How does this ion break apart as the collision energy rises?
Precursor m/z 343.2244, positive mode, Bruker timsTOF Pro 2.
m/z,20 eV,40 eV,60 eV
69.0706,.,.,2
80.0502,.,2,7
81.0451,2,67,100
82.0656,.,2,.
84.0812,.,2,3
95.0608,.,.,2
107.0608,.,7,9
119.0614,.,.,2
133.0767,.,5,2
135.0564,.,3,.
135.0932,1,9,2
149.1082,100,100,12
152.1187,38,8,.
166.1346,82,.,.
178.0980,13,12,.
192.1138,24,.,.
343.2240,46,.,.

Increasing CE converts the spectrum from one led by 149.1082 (C9H13N2+) to one led by 81.0451 (C4H5N2+).
So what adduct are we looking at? [M+H]+. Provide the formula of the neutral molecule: C18H26N6O. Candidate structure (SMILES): O=C(NCc1ccn(C2CCCC2)n1)N1CCCCC1c1cn[nH]c1.
